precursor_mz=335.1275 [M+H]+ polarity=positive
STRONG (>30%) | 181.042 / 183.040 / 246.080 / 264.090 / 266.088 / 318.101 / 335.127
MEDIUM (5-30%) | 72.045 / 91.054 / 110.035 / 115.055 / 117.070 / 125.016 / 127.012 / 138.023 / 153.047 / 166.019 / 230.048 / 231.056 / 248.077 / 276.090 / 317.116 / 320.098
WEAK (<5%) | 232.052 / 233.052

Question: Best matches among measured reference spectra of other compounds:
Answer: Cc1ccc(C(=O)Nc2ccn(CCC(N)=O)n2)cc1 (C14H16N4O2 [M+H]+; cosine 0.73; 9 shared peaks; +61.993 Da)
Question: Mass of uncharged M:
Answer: 334.1197
Question: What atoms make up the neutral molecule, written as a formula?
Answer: C16H19ClN4O2
Question: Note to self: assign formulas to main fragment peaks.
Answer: 318.101 C16H17ClN3O2+; 264.090 C13H15ClN3O+; 246.080 C13H13ClN3+; 181.042 C10H10ClO+; 125.016 C7H6Cl+
Question: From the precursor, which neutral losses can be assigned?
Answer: H3N (ammonia) to 318.101
Question: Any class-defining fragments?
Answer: 125.016 = chlorobenzyl
Question: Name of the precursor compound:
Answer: N-[1-(2-carbamoylethyl)-1H-pyrazol-3-yl]-3-chloro-4-(propan-2-yl)benzamide
Question: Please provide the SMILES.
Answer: CC(C)c1ccc(C(=O)Nc2ccn(CCC(N)=O)n2)cc1Cl
Question: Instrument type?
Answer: Bruker timsTOF Pro 2
Question: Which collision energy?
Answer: stepped 20/40/60 eV
Question: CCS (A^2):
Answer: 186.9
